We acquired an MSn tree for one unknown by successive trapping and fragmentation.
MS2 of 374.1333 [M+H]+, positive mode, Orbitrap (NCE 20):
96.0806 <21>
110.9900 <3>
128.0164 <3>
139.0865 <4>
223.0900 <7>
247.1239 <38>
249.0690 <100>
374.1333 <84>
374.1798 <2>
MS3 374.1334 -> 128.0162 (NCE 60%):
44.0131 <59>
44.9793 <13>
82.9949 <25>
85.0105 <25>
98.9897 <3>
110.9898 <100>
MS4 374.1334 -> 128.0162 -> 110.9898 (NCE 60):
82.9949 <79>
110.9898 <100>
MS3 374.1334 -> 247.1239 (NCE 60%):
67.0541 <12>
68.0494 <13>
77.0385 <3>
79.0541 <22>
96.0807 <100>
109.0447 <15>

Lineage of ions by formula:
C19H21FN3O2S+ -(C14H15FN2O)-> C5H6NOS+ -(H3N)-> C5H3OS+
C19H21FN3O2S+ -(C5H5NOS)-> C14H16FN2O+
Q: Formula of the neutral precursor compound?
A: C19H20FN3O2S
Q: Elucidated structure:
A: O=C(NC1CC2CC1N(C(=O)NCc1cccc(F)c1)C2)c1cccs1
Q: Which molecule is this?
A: N-[(3-FLUOROPHENYL)METHYL]-6-(THIOPHENE-2-AMIDO)-2-AZABICYCLO[2.2.1]HEPTANE-2-CARBOXAMIDE
